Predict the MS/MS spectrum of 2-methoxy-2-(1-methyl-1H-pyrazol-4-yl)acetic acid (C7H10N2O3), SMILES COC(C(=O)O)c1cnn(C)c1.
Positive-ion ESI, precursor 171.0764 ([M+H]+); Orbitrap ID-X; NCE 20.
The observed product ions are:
strong (> 30 %) | 111.055 139.050 171.076
medium (5–30 %) | 68.049 83.060 89.023
weak (≤ 5 %) | 45.033 61.028
